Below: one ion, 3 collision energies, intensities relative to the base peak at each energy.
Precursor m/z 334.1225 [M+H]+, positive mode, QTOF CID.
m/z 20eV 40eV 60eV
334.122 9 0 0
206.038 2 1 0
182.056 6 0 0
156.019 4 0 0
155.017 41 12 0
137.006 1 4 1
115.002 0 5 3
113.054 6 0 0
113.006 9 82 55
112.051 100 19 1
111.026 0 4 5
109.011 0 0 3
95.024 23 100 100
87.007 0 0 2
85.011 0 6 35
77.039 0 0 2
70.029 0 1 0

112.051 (C4H6N3O+) dominates at low energy and 95.024 (C4H3N2O+) at high energy.
{"fragments": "155.017 C7H7O2S+, 112.051 C4H6N3O+, 95.024 C4H3N2O+, 85.011 C4H5S+", "formula": "C16H19N3O3S", "smiles": "c1csc(C(CC(=O)O)NC(=O)c2ccnn2C2CCCC2)c1"}
